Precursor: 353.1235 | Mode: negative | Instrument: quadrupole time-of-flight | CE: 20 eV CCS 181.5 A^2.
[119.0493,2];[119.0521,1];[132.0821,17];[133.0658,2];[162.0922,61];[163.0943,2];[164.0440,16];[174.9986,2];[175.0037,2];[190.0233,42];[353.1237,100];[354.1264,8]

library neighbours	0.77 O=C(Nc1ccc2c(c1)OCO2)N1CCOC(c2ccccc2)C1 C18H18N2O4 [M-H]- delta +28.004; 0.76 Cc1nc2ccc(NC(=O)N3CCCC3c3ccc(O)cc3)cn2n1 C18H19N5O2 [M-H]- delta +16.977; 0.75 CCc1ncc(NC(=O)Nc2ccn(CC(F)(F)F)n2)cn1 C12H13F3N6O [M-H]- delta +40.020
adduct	[M-H]-
formula	C16H17F3N4O2
fragments	190.0233 C6H3F3N3O-; 162.0922 C10H12NO-; 132.0821 C9H10N-
smiles	Cn1cc(NC(=O)N2CCOC(c3ccccc3)C2)c(C(F)(F)F)n1
